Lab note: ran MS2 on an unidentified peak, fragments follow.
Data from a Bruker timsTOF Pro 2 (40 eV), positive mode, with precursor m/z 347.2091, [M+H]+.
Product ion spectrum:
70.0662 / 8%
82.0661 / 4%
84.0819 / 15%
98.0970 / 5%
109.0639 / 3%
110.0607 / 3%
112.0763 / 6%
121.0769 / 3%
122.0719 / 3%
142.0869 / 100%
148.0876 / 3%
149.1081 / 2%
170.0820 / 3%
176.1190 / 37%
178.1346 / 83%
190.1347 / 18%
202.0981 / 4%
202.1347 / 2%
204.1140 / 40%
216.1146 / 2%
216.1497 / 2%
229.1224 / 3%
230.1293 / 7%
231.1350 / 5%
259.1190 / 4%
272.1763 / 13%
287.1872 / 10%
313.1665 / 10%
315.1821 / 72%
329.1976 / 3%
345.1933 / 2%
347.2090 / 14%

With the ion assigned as [M+H]+, the free molecule has mass 347.2091 - 1.0073 = 346.2018.
Neutral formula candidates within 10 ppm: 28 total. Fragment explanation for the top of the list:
C11H26N10OS +1.9 ppm, 80%
C18H26N4O3 +3.8 ppm, 95%
C12H27N8O2P +6.8 ppm, 87%
C11H23FN10O2 +8.3 ppm, 85%
The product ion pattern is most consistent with C18H26N4O3 (mass error +3.8 ppm, RDBE 8).
Proposed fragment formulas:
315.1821 C17H23N4O2+, loss of methanol (CH4O)
313.1665 C17H21N4O2+, loss of CH6O
272.1763 C16H22N3O+, loss of C2H5NO2
204.1140 C11H14N3O+, loss of C7H13NO2
190.1347 C11H16N3+, loss of C7H11NO3
178.1346 C10H16N3+, loss of C8H11NO3
176.1190 C10H14N3+, loss of C8H13NO3
142.0869 C7H12NO2+, loss of C11H15N3O
84.0819 C5H10N+, loss of C13H17N3O3; tetrahydropyridinium (piperidine type)
Name: methyl 3-{[6-(piperidin-1-yl)pyridin-3-yl]carbamoyl}piperidine-1-carboxylate; Formula: C18H26N4O3; SMILES: COC(=O)N1CCCC(C(=O)Nc2ccc(N3CCCCC3)nc2)C1
